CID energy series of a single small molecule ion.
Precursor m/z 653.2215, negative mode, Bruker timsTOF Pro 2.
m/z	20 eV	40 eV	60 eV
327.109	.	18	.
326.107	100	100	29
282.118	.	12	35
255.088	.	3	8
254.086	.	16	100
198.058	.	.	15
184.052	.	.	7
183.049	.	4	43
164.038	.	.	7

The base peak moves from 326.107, C15H20NO5S-, at the lowest energy to 254.086, C12H16NO3S-, at the highest.
Precursor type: [2M-H]-. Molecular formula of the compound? C15H21NO5S. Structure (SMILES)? CC(C)c1ccc(C(=O)O)cc1S(=O)(=O)N1CCC(O)C1C.
